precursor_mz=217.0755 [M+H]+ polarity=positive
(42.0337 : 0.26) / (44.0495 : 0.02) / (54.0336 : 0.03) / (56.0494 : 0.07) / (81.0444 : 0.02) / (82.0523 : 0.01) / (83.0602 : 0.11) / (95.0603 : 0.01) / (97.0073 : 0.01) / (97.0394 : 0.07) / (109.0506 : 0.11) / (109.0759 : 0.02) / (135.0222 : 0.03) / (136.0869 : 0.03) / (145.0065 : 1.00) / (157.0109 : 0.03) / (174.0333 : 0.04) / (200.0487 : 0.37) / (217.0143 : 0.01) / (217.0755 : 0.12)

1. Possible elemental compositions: C5H6F2N8 (-0.6 ppm), C7H12N4O2S (+0.6 ppm), C7H9F5N2 (-1.7 ppm), C15H8N2 (-2.4 ppm), C6H14ClFN2O3 (+2.4 ppm); 6 CHNOPSFCl formulas within 5 ppm
2. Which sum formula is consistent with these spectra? C7H12N4O2S
3. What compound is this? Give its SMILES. Cn1cc(S(=O)(=O)N2CC(N)C2)cn1
4. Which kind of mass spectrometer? Orbitrap ID-X
5. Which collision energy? NCE 15/20/60 merged
